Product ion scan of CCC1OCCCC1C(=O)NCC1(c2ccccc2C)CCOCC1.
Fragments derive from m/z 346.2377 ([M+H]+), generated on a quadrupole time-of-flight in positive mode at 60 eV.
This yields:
91.0549/34.6; 95.0863/24.5; 105.0707/100.0; 128.0631/74.3; 141.0709/21.7; 142.0782/23.0; 143.0867/56.3
Ion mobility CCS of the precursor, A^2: 184.1
